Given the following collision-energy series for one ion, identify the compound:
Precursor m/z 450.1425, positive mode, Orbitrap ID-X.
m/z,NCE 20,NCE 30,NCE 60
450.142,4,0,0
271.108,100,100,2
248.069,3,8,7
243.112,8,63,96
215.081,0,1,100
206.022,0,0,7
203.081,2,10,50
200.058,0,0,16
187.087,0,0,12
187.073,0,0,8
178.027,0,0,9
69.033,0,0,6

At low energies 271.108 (C15H15N2O3+) dominates the spectrum; 215.081 (C12H11N2O2+) does so at high energies.
Question: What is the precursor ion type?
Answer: [M+H]+
Question: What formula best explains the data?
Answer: C22H19F4N3O3
Question: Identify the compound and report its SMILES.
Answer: COc1ccc(-c2ccc(=O)n(CCCC(=O)Nc3ccc(F)c(C(F)(F)F)c3)n2)cc1
